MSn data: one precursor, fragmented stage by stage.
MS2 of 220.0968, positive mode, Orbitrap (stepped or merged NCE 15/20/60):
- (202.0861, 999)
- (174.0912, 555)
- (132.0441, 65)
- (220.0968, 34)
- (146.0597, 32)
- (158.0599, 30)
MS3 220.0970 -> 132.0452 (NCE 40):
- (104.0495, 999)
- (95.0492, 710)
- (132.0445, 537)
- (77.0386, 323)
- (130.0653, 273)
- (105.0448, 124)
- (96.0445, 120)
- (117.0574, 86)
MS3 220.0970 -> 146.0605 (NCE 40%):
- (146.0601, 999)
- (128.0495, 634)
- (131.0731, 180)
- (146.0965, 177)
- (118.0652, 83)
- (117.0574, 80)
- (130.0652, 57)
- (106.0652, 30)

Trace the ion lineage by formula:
C12H14NO3+ -(C4H8O2)-> C8H6NO+
C12H14NO3+ -(C3H6O2)-> C9H8NO+
{"adduct": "[M+H]+", "formula": "C12H13NO3", "smiles": "O=C(O)CCC1Cc2ccccc2NC1=O"}
